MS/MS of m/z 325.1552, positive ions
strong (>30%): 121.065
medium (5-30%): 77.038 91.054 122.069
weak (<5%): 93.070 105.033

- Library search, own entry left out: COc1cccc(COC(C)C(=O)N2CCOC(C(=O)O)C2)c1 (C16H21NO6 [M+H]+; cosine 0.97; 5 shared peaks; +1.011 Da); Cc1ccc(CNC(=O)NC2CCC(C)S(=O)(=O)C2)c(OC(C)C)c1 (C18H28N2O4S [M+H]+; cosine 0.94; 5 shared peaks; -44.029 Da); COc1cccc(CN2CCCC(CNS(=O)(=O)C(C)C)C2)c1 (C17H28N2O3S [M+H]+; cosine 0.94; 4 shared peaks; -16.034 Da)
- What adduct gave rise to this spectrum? [M+H]+
- Enter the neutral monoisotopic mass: 324.1474
- Candidate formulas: C19H20N2O3 (+1.6 ppm), C16H24ClF3O (+3.5 ppm), C18H25ClO3 (-4.0 ppm), C17H17FN6 (-6.0 ppm), C12H25N2O6P (+8.9 ppm); 42 CHNOPSFCl formulas within 10 ppm
- What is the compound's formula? C19H20N2O3
- Fragment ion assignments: 121.065 C8H9O+, 91.054 C7H7+, 77.038 C6H5+
- Which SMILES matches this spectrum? COC(c1ccccc1)c1nnc(COc2cc(C)cc(C)c2)o1
- Instrument: Bruker timsTOF Pro 2
- Energy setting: 40 eV
- Collision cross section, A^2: 185.8
